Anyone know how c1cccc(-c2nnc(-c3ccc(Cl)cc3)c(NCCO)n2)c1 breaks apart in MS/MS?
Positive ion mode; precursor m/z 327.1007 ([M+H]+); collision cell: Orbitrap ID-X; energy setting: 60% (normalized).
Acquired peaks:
  m/z (Th)         RA
=====================
   104.049        100
   119.060         27
   138.010         48
   153.021         19
   256.064         47
   282.080         21
   283.075         26
   295.075         20
